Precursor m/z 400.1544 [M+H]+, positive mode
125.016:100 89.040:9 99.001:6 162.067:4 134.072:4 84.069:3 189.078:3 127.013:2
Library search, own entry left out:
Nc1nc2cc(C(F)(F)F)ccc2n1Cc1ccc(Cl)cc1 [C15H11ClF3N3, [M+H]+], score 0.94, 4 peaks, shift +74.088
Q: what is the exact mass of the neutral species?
399.1462
Write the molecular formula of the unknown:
C20H22ClN5O2
Which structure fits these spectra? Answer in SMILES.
Cc1cc(C(=O)N2CCN(Cc3ccc(Cl)cc3)CC2)c2c(=O)[nH]n(C)c2n1
Compound:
4-{4-[(4-chlorophenyl)methyl]piperazine-1-carbonyl}-1,6-dimethyl-1H,2H,3H-pyrazolo[3,4-b]pyridin-3-one
Instrument:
Bruker timsTOF Pro 2
Energy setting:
60 eV
CCS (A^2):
196.0
